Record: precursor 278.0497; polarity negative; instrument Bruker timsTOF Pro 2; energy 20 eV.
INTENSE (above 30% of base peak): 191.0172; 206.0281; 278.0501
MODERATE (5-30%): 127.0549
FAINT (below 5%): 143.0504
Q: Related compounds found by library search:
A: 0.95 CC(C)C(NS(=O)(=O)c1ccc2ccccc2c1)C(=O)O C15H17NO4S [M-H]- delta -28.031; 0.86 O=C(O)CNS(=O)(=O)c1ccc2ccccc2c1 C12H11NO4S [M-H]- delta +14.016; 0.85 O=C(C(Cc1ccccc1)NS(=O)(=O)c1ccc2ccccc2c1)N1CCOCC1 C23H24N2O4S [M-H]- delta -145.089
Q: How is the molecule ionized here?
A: [M-H]-
Q: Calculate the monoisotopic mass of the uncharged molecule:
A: 279.0565
Q: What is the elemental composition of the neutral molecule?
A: C13H13NO4S
Q: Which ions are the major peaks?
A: 206.0281 C10H8NO2S-; 191.0172 C10H7O2S-; 127.0549 C10H7-
Q: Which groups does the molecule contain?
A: carboxylic acid, sulfonamide, benzene ring
Q: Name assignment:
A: (2R)-2-(naphthalene-2-sulfonamido)propanoic acid
Q: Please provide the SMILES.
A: CC(NS(=O)(=O)c1ccc2ccccc2c1)C(=O)O
